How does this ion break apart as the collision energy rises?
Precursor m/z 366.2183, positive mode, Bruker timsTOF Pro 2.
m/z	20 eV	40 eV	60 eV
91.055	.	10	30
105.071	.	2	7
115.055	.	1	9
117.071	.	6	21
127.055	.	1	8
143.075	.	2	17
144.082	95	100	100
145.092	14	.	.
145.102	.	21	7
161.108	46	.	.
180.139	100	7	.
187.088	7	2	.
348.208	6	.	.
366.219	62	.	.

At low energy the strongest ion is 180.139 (C11H18NO+), but at high energy 144.082 (C10H10N+) outgrows it.
Question: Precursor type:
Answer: [M+H]+
Question: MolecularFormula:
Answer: C22H27N3O2
Question: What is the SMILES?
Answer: CC(CO)(CNC(=O)NCCc1c[nH]c2ccccc12)Cc1ccccc1
